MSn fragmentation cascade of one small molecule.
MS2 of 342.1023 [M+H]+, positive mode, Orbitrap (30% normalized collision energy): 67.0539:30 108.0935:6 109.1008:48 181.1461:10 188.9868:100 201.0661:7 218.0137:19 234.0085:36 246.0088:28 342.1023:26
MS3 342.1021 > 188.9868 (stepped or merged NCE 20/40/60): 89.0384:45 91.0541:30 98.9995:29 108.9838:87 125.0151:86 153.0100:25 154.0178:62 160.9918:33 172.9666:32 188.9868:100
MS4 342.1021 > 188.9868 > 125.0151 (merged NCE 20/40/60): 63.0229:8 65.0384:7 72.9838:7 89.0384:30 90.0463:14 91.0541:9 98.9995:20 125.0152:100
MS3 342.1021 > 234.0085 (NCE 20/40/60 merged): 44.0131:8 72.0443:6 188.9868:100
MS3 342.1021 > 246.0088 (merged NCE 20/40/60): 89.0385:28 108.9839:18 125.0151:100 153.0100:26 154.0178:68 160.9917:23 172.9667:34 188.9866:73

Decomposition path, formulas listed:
C17H22Cl2NO2+ -(C9H15NO)-> C8H7Cl2O+ -(CHClO)-> C7H6Cl+
C17H22Cl2NO2+ -(C8H12)-> C9H10Cl2NO2+
C17H22Cl2NO2+ -(C7H12)-> C10H10Cl2NO2+
formula: C17H21Cl2NO2
smiles: CC(Oc1ccc(Cl)cc1Cl)C(=O)NCCC1=CCCCC1
